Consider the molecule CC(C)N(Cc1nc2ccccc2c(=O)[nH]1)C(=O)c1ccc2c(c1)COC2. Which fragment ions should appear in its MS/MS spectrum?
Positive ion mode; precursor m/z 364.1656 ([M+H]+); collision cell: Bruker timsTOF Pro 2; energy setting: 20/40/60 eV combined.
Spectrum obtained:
strong (>30%): 91.054 [C7H7+] 119.050 [C8H7O+] 147.045 [C9H7O2+] 364.166 [C21H22N3O3+]
weak (<5%): 346.156 [C21H20N3O2+]
Ion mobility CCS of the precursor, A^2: 191.7
